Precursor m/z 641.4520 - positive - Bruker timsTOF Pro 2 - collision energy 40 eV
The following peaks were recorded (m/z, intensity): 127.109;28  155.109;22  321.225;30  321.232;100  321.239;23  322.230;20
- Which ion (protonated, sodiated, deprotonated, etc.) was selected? [2M+H]+
- What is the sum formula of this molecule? C17H28N4O2
- Can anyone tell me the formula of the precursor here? C34H57N8O4+
- What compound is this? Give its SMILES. CC(C)(C(=O)N1CCCC(Cn2cncn2)C1)C1CCOCC1
